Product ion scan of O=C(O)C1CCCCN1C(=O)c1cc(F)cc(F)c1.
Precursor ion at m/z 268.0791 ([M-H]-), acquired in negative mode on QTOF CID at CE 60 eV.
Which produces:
93.015 (999, C6H2F-), 73.009 (387, C6H-), 113.021 (174, C6H3F2-)
